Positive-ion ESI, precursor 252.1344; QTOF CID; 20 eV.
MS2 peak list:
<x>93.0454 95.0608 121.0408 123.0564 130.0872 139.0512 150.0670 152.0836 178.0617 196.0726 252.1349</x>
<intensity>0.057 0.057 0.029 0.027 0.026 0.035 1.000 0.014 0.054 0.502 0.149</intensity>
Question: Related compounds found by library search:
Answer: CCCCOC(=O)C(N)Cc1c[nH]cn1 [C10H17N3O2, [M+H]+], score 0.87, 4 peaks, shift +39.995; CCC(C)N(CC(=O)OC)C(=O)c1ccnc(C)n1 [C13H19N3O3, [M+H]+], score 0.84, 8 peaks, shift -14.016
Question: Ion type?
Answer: [M+H]+
Question: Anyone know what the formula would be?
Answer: C12H17N3O3
Question: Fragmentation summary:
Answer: 196.0726 C8H10N3O3+, 178.0617 C8H8N3O2+, 150.0670 C7H8N3O+, 95.0608 C5H7N2+, 93.0454 C5H5N2+
Question: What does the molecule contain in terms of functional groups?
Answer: carboxylic acid; amide; pyrimidine
Question: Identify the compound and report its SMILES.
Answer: CCC(C)N(CC(=O)O)C(=O)c1ccnc(C)n1
